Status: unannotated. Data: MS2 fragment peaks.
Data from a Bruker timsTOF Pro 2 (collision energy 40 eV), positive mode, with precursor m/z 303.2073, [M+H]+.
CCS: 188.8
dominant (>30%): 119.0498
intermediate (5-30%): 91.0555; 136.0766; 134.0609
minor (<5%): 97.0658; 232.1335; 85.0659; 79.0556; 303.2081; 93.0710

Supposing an [M+H]+ ion, M works out to 303.2073 - 1.0073 = 302.2000 Da.
10 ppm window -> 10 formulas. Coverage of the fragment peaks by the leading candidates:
C18H26N2O2 +2.0 ppm, 75%
C13H26F4N2O +6.3 ppm, 3%
C11H23FN8O +7.1 ppm, 6%
Preferred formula C18H26N2O2 -- +2.0 ppm, RDBE 7, strongest fragment support.
Observed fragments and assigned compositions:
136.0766 C8H10NO+, loss of C10H17NO
134.0609 C8H8NO+, loss of C10H19NO
119.0498 C8H7O+, loss of C10H20N2O
91.0555 C7H7+, loss of C11H20N2O2; benzyl/tropylium
Suggested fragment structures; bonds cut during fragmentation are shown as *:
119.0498 *Cc1cccc(C(*)=O)c1
91.0555 *Cc1cccc(*)c1
We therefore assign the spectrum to O=C(NCC1CCCCO1)c1cccc(CN2CCCC2)c1, a compound of formula C18H26N2O2.
